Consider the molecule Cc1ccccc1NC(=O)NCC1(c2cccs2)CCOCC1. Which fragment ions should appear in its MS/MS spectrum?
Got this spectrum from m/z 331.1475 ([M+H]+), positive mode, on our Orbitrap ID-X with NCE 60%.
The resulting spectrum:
M (5-30%): 91.0539 [C7H7+] / 129.0696 / 163.0576 [C10H11S+]
S (above 30% of base peak): 83.0488 [C5H7O+] / 97.0103 [C5H5S+] / 108.0805 [C7H10N+] / 135.0261 [C8H7S+] / 137.0418 [C8H9S+]
